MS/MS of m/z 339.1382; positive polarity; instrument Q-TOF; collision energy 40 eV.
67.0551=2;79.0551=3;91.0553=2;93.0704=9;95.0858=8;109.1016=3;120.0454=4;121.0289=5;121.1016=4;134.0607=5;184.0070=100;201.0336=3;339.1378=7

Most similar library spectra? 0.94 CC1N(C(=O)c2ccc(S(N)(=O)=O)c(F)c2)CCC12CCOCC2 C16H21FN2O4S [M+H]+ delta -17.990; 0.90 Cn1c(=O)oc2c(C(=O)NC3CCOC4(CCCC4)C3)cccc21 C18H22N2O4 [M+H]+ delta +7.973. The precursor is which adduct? [M+H]+. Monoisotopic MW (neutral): 338.1300. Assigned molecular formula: C16H22N2O4S. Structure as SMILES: CC1N(C(=O)c2ccc(S(N)(=O)=O)cc2)CCC12CCOCC2.
